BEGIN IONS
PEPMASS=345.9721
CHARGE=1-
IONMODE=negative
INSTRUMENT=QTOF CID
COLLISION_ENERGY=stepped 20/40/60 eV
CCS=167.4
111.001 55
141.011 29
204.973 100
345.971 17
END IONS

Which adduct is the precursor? [M-H]-. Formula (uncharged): C13H11Cl2NO4S. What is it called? 5-chloro-N-(5-chloro-2-hydroxyphenyl)-2-methoxybenzene-1-sulfonamide. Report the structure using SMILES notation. O=S(=O)(Nc1cc(Cl)ccc1O)c1cc(Cl)ccc1OC.
